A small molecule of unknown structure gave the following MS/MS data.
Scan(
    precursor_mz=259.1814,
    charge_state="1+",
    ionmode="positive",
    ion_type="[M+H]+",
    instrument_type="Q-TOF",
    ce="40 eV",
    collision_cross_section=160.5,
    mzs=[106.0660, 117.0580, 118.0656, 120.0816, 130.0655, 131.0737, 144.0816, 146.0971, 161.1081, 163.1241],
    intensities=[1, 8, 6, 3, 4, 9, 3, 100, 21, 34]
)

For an [M+H]+ ion, the uncharged species has mass 259.1814 - 1.0073 = 258.1741 Da.
8 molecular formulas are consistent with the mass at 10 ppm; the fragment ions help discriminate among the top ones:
C16H22N2O +3.5 ppm, 100%
C6H20F2N8O +5.1 ppm, 21%
C9H19FN8 +9.5 ppm, 95%
Given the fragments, C16H22N2O is the most plausible formula (+3.5 ppm; RDBE 7).
MS2 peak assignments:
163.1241 C10H15N2+, loss of C6H8O
161.1081 C10H13N2+, loss of C6H10O
146.0971 C10H12N+, loss of C6H11NO
131.0737 C9H9N+, loss of C7H14NO
117.0580 C8H7N+, loss of C8H16NO
The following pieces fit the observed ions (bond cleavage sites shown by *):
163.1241 *N1CCC(c2ccccn2)CC1
161.1081 *N1CCC(c2ccccn2)CC1
146.0971 *CCC(CC*)c1ccccn1
We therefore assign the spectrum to O=C(CC1CCC1)N1CCC(c2ccccn2)CC1, a compound of formula C16H22N2O.
